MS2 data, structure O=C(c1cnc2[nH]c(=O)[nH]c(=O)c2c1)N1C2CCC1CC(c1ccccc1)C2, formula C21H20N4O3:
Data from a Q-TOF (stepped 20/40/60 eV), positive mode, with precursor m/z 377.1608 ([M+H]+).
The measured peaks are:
MAJOR [> 30 %]:
377.1622, 190.0257
MODERATE [5–30 %]:
186.1287, 147.0198, 129.0705, 91.0549
MINOR [≤ 5 %]:
143.0862, 128.0630
Ion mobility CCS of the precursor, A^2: 195.3
